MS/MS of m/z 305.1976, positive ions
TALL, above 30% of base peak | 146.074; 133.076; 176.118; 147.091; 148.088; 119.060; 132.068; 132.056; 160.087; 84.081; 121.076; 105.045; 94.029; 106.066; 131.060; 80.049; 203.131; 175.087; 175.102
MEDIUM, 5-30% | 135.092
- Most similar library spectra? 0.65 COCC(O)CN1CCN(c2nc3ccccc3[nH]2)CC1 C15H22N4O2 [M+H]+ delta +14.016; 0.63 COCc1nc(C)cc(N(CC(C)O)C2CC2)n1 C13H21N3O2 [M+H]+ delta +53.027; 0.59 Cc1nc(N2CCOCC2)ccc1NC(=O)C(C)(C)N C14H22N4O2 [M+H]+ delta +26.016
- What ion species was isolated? [M+H]+
- Identify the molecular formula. C16H24N4O2
- Peak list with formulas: 176.118 C10H14N3+; 160.087 C9H10N3+; 148.088 C8H10N3+; 147.091 C9H11N2+; 133.076 C8H9N2+; 132.068 C8H8N2+; 132.056 C7H6N3+; 119.060 C7H7N2+
- SMILES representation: CCNC(=O)c1cc(N2CCCN(C(=O)CC)CC2)ccn1
- Identified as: N-ethyl-4-(4-propanoyl-1,4-diazepan-1-yl)pyridine-2-carboxamide
- MS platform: Bruker timsTOF Pro 2
- CE: 60 eV
- CCS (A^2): 167.8
